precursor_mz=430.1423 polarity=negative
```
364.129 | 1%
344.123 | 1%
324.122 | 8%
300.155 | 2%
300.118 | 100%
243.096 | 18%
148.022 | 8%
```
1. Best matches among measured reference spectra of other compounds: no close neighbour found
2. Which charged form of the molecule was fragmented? [M+HCOO]-
3. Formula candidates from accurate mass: C13H25F5NO4P (-0.1 ppm), C13H28N3O6PS (+1.2 ppm), C18H22F3N3OS (+1.4 ppm), C18H20ClN7O (+6.0 ppm); 107 CHNOPSFCl formulas within 10 ppm
4. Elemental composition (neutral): C18H22F3N3OS
5. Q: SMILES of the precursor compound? C1CCN(Cc2nc3cc(C)ccc3s2)CC1CNC(=O)CC(F)(F)F
6. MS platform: Bruker timsTOF Pro 2
7. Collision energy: 40 eV
8. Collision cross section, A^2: 206.7
